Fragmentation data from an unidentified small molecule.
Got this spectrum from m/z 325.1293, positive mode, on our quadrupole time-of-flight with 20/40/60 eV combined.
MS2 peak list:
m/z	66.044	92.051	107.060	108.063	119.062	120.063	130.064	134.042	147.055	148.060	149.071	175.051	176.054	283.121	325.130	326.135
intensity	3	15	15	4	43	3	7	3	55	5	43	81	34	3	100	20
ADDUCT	[M+H]+
PRECURSOR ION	C17H17N4O3+
FORMULA	C17H16N4O3
SMILES	CC(=O)Nc1ccc(NC(=O)c2ccc3c(c2)[nH]c(=O)n3C)cc1
